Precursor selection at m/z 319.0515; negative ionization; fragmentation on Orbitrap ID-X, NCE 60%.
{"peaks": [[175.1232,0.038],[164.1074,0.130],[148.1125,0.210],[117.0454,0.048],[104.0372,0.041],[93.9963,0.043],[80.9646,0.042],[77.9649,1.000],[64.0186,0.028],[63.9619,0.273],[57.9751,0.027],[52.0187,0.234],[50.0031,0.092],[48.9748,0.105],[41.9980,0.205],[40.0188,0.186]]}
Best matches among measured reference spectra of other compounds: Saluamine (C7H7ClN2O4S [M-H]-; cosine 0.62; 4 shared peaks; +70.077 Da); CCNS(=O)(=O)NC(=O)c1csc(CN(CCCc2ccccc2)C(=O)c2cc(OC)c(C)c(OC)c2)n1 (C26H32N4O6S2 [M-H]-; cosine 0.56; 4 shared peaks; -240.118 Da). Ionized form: [M-H]-. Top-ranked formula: C12H17ClN2O4S. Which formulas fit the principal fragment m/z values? 77.9649 NO2S-; 63.9619 O2S-; 52.0187 C3H2N-; 41.9980 CNO-; 40.0188 C2H2N-. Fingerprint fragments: 41.9980 = cyanate. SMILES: CCC1CCCN(C(=O)c2cc(S(N)(=O)=O)oc2Cl)C1.
